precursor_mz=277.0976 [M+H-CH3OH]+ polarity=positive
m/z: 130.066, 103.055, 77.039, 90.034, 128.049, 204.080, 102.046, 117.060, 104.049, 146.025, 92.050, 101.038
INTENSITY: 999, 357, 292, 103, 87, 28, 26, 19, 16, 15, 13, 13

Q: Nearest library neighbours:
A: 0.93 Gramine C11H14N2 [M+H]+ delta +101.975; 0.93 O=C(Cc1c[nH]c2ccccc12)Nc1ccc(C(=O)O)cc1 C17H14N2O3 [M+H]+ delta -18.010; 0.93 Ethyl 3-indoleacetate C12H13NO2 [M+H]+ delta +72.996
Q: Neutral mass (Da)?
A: 308.1161
Q: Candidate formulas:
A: C12H21ClF4O2 (-0.3 ppm), C18H16N2O3 (+1.4 ppm), C13H17ClN6O (+4.2 ppm); 44 CHNOPSFCl formulas within 10 ppm
Q: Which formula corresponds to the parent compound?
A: C18H16N2O3
Q: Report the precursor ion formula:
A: C17H13N2O2+
Q: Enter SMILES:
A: COC(=O)c1ccccc1NC(=O)Cc1c[nH]c2ccccc12
Q: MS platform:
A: Bruker timsTOF Pro 2
Q: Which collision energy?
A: 60 eV
Q: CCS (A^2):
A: 160.3
